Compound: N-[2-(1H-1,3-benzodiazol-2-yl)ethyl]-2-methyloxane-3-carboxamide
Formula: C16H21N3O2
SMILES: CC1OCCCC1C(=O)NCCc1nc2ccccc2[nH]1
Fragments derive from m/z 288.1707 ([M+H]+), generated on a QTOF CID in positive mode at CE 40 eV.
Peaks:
**tall [above 30% of base peak]** 145.077 [C9H9N2+]
**medium [5-30%]** 133.077 [C8H9N2+] 162.103 [C9H12N3+]
**short [below 5%]** 92.050 [C6H6N+] 99.081 [C6H11O+] 188.083 [C10H10N3O+]
Ion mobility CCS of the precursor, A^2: 170.2
